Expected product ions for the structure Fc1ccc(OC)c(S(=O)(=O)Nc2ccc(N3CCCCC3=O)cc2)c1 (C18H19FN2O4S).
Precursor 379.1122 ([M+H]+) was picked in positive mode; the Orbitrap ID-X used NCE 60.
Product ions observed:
           m/z  интенсивность
=============================
       55.0540             28
       82.0648            100
      121.0757             20
      133.0757             15
      134.0835             64
      161.1071             29
      189.1021             13
      190.1098             51
